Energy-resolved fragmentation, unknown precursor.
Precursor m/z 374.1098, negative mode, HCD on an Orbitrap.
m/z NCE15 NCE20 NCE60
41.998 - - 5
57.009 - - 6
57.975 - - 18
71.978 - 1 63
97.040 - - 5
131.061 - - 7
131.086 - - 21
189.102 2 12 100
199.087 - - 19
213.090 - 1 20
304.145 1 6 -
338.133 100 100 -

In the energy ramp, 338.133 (C19H20N3OS-) starts as the base peak and 189.102 (C11H13N2O-) ends as it.
Question: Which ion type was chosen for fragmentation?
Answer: [M+Cl]-
Question: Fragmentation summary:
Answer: 338.133 C19H20N3OS-; 189.102 C11H13N2O-; 131.086 C10H11-; 71.978 CN2S-; 57.975 CNS-
Question: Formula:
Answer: C19H21N3OS
Question: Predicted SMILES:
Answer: Cc1ccc(C2CC2C(=O)NNC(=S)NCc2ccccc2)cc1
Question: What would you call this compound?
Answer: N-benzyl-2-{[2-(4-methylphenyl)cyclopropyl]carbonyl}hydrazinecarbothioamide
